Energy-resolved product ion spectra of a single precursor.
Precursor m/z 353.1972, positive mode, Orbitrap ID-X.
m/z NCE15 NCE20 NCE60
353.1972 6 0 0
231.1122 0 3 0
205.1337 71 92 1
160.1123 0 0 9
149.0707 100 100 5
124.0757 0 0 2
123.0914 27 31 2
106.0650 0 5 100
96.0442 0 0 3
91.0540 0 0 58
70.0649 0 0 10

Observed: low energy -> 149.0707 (C8H9N2O+) base peak; high energy -> 106.0650 (C7H8N+) base peak.
Q: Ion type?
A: [M+H]+
Q: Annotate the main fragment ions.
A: 205.1337 C12H17N2O+, 149.0707 C8H9N2O+, 123.0914 C7H11N2+, 106.0650 C7H8N+, 91.0540 C7H7+, 70.0649 C4H8N+
Q: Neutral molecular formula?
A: C20H24N4O2
Q: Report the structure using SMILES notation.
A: CC(NC(=O)NC1CCCN(Cc2ccccc2)C1=O)c1ccccn1
